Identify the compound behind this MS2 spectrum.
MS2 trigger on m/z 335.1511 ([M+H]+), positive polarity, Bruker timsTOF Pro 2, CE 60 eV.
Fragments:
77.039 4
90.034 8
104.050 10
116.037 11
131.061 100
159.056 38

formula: C19H18N4O2
smiles: Cn1cnc2cc(C(=O)N3CCN(c4ccccc4)C(=O)C3)ccc21
